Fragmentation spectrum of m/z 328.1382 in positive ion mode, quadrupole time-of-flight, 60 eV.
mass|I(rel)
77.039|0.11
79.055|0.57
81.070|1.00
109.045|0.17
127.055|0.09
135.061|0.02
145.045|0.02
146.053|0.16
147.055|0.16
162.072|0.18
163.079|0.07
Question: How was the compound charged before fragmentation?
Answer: [M+H]+
Question: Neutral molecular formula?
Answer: C16H22FNO3S
Question: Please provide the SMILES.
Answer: O=S1(=O)CCC(CN2CC(O)CC2c2ccc(F)cc2)CC1
